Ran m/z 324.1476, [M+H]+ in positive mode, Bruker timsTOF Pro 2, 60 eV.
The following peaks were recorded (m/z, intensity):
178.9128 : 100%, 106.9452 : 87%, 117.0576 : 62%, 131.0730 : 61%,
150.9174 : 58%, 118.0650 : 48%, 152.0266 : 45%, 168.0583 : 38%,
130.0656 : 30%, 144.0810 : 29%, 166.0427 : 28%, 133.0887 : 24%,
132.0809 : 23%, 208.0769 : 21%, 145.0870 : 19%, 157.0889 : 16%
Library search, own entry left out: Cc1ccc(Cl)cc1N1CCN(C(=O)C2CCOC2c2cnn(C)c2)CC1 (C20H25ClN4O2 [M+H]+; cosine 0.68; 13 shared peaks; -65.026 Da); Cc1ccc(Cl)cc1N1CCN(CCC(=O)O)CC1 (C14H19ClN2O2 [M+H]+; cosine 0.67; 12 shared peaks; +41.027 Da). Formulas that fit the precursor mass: C16H22ClN3O2 (+0.8 ppm), C12H23FN3O4P (-2.2 ppm), C14H27ClNO3P (-4.3 ppm), C19H18FN3O (-9.5 ppm); 35 CHNOPSFCl formulas within 10 ppm. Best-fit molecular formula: C16H22ClN3O2. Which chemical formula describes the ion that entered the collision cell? C16H23ClN3O2+. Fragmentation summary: 131.0730 C9H9N+, 118.0650 C8H8N+, 117.0576 C8H7N+. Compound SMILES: Cc1c(Cl)cccc1N1CCN(C(=O)C(C)(C)C(N)=O)CC1.
